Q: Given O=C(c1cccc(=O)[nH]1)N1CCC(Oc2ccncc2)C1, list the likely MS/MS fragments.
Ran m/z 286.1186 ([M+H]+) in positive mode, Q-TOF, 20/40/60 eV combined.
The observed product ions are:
	{66.035, 5} (C4H4N+)
	{94.029, 55} (C5H4NO+)
	{96.045, 100} (C5H6NO+)
	{122.024, 37} (C6H4NO2+)
	{191.082, 31} (C10H11N2O2+)
	{286.119, 7} (C15H16N3O3+)
CCS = 169.8
